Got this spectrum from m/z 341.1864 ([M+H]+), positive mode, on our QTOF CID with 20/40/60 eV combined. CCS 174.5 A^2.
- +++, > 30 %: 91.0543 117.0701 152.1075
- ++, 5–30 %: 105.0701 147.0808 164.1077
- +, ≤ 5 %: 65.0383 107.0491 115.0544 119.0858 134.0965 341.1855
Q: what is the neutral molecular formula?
C20H24N2O3
Anyone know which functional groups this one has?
alcohol; urea; benzene ring
Compound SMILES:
CC(NC(=O)NC(CO)Cc1ccccc1)C1COc2ccccc21
